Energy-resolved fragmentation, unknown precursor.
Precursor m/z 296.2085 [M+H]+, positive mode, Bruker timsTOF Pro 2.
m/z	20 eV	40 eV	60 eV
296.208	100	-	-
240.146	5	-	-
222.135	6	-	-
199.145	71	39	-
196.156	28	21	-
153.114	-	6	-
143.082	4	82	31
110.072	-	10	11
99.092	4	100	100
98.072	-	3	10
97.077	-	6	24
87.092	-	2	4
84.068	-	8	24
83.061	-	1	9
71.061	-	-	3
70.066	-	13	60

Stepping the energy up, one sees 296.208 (C14H26N5O2+) lose its lead to 99.092 (C5H11N2+).
What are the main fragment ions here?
199.145 C10H19N2O2+; 196.156 C9H18N5+; 143.082 C6H11N2O2+; 110.072 C5H8N3+; 99.092 C5H11N2+; 97.077 C5H9N2+; 84.068 C4H8N2+; 70.066 C4H8N+
Which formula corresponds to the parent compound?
C14H25N5O2
Propose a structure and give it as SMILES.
C(OC(=O)N1CCN(Cc2n[nH]c(CC)n2)CC1)C(C)C
